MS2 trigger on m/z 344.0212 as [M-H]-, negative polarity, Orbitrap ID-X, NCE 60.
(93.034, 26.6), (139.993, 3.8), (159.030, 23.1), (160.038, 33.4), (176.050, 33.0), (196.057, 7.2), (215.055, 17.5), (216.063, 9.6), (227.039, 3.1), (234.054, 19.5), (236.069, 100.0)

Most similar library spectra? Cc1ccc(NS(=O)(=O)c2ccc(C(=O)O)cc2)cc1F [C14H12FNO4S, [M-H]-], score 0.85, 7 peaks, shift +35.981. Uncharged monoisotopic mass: 345.0283. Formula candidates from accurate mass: C14H10F3NO4S (+0.6 ppm), C17H7ClF3N3 (+1.2 ppm), C13H9F2NO8 (-3.3 ppm); 54 CHNOPSFCl formulas within 5 ppm. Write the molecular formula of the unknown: C14H10F3NO4S. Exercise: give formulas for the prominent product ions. 160.038 C7H5F3N-; 139.993 C6H4O2S-; 93.034 C6H5O-. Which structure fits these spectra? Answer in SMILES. O=C(O)c1ccc(S(=O)(=O)Nc2cccc(C(F)(F)F)c2)cc1.
